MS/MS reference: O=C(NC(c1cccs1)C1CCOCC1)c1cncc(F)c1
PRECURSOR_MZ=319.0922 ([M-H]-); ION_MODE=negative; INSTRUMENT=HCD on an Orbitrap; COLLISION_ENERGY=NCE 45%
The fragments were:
(41.9980, 27%) [CNO-] (82.9955, 40%) [C4H3S-] (96.0249, 100%) [C5H3FN-] (110.0604, 14%) [C6H8NO-] (118.0292, 8%) (205.0771, 7%) (234.0259, 56%) (235.0878, 14%)
